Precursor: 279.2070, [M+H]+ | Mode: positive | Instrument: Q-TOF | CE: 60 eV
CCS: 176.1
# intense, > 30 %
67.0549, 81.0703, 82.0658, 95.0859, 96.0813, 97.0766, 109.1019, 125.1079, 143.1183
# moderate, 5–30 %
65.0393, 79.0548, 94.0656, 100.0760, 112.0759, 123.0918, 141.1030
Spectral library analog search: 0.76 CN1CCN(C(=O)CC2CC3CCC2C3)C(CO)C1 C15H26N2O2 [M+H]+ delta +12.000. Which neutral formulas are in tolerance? C16H26N2O2 (+1.1 ppm), C14H31O3P (-4.9 ppm), C9H23FN8O (+6.6 ppm); 8 CHNOPSFCl formulas within 10 ppm. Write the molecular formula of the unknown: C16H26N2O2. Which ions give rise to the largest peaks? 96.0813 C6H10N+, 95.0859 C7H11+, 67.0549 C5H7+. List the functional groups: amide; alcohol; tertiary amine; piperazine; pyrrolidine. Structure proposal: O=C(CC1CC2CCC1C2)N1CCN2CC(O)CC2C1.
